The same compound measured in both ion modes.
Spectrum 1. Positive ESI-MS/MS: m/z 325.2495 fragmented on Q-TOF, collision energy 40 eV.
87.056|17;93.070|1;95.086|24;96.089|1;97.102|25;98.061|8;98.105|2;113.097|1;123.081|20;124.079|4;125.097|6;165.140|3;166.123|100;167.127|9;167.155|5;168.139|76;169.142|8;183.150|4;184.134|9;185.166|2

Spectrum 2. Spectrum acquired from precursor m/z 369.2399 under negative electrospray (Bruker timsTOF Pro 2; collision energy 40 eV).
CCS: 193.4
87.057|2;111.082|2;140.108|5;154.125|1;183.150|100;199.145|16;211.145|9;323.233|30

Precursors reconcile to 324.2422 from 325.2495 as [M+H]+, 324.2417 from 369.2399 as [M+HCOO]-.
- what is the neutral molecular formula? C18H32N2O3
- Main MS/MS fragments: from the [M+HCOO]- precursor, 323.233 C18H31N2O3-, 211.145 C11H19N2O2-, 199.145 C10H19N2O2-, 183.150 C10H19N2O-, 140.108 C8H14NO-
- Which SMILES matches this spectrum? CC1CCC(O)(C(=O)NCCNC(=O)CC2CCCCC2)CC1
